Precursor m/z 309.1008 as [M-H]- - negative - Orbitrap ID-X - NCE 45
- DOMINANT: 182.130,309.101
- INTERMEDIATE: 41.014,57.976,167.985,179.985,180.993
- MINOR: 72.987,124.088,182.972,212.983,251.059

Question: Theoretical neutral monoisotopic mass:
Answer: 310.1075
Question: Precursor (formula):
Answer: C11H16F3N4OS-
Question: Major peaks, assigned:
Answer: 251.059 C8H10F3N4S-, 179.985 C4HF3N3S-, 167.985 C3HF3N3S-
Question: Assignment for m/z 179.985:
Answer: C4HF3N3S-
Question: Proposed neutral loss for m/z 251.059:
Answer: C3H6O
Question: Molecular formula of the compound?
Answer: C11H17F3N4OS
Question: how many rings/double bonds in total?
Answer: 4
Question: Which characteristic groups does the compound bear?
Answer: tertiary amine, morpholine, trifluoromethyl
Question: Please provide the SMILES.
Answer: CC1(C)CN(CCNc2nc(C(F)(F)F)ns2)CCO1
